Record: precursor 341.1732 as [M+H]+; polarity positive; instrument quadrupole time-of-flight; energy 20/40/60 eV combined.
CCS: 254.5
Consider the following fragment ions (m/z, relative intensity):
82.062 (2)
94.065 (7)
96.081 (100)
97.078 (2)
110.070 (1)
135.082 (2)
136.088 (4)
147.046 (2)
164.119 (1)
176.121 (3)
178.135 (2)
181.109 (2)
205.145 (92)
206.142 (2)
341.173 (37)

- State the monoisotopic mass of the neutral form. 340.1648
- Can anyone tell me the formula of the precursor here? C17H21N6O2+
- Composition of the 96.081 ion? C6H10N+
- From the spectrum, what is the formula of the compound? C17H20N6O2
- Index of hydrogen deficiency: 11
- Identify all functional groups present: tertiary amine, piperidine, furan
- Compound: 1-{[3-(furan-2-yl)-1,2,4-oxadiazol-5-yl]methyl}-4-{5H,6H,7H-pyrrolo[2,1-c][1,2,4]triazol-3-yl}piperidine
- Structure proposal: c1coc(-c2noc(CN3CCC(c4nnc5n4CCC5)CC3)n2)c1
